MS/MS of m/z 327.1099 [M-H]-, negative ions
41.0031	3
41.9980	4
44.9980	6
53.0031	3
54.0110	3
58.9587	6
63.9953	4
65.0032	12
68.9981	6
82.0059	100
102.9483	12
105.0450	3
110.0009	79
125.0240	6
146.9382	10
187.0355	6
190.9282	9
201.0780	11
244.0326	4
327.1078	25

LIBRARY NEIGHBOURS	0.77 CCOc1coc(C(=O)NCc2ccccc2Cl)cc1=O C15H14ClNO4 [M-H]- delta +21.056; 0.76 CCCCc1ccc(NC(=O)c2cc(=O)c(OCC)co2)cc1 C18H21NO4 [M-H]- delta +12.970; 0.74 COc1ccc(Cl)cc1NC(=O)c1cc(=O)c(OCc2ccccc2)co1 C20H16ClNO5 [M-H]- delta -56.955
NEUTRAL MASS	328.1172
CANDIDATE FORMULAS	C16H16N4O4 (+0.1 ppm), C9H22ClN6O3P (-2.4 ppm), C13H22F2O5S (+4.8 ppm); 32 CHNOPSFCl formulas within 5 ppm
FORMULA	C16H16N4O4
FRAGMENTS	110.0009 C5H2O3-; 82.0059 C4H2O2-; 65.0032 C4HO-
DIAGNOSTIC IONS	41.9980 = cyanate
SMILES	COc1coc(C(=O)NCCCc2nnc3ccccn23)cc1=O
INSTRUMENT	Orbitrap ID-X, MSn scans merged into one pseudo-MS2
COLLISION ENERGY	NCE 20/40/45/60 merged
